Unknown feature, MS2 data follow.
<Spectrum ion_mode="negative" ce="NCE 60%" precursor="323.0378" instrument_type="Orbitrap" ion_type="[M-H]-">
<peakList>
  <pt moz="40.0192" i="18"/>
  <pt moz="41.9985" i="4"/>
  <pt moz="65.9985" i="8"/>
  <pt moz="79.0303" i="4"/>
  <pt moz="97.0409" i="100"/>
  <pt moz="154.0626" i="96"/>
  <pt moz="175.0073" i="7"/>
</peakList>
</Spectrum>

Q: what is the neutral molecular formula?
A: C13H13ClN4O2S
Q: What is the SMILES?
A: Cn1c(NC(=S)Nc2ccc(Cl)cc2)cc(=O)n(C)c1=O
